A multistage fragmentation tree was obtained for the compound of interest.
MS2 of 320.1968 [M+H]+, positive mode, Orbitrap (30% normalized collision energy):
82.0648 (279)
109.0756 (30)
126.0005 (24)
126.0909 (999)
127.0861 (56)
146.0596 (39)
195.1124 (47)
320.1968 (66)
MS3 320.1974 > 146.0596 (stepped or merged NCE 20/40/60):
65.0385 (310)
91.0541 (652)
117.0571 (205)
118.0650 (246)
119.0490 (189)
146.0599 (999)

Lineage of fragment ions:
C17H26N3O3+ -(C8H18N2O2)-> C9H8NO+
FORMULA	C17H25N3O3
SMILES	COC(C)C(=O)Nc1cccc(NC(=O)CCC2CCNC2)c1
